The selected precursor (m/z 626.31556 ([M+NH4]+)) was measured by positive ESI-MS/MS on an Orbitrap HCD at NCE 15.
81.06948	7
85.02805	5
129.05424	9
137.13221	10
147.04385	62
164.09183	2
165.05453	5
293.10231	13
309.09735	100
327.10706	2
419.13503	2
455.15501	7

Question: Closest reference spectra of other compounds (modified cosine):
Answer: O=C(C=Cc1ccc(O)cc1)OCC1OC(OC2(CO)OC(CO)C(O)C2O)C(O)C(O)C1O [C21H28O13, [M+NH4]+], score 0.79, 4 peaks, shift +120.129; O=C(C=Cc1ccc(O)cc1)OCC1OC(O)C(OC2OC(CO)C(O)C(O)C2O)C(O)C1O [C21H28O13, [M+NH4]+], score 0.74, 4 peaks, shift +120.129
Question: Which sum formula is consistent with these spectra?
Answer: C31H44O12
Question: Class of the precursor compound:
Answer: Terpene glycosides
Question: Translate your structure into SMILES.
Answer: O=C(C=Cc1ccc(O)cc1)OC1C(CO)OC(OCC=C(C)CCC=C(C)C)C(O)C1OC1OC(C)C(O)C(O)C1O
Question: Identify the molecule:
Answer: ligurobustoside C
Question: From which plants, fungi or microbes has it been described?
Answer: Ligustrum robustum, Ligustrum pricei
